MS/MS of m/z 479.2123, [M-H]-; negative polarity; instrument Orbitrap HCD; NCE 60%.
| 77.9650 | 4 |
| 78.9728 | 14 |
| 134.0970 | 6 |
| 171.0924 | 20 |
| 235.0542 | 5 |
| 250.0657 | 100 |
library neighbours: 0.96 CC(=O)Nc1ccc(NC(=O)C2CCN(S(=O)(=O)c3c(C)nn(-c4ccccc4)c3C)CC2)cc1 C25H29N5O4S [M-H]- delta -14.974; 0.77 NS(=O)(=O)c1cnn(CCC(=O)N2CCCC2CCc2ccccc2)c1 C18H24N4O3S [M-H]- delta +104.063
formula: C26H32N4O3S
fragments: 250.0657 C11H12N3O2S-; 235.0542 C11H11N2O2S-; 134.0970 C9H12N-; 78.9728 HNO2S-; 77.9650 NO2S-
name: 1-[(3,5-DIMETHYL-1-PHENYL-1H-PYRAZOL-4-YL)SULFONYL]-N-(2,4,6-TRIMETHYLPHENYL)PIPERIDINE-4-CARBOXAMIDE
smiles: c1c(C)cc(C)c(NC(=O)C2CCN(S(=O)(=O)c3c(C)nn(-c4ccccc4)c3C)CC2)c1C
